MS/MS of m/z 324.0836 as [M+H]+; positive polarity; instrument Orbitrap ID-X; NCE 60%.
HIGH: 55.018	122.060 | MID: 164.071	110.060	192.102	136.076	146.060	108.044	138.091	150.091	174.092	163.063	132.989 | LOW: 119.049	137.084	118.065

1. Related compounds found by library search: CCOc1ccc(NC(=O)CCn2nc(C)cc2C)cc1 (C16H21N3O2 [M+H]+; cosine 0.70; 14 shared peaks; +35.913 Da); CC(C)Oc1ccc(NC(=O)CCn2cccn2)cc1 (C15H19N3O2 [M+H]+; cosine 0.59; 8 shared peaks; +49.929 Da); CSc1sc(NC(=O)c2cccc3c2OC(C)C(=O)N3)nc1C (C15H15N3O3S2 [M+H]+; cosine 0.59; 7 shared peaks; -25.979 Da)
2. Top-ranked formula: C14H17N3O2S2
3. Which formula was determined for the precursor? C14H18N3O2S2+
4. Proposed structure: CCOc1ccc(NC(=O)CCSc2nnc(C)s2)cc1
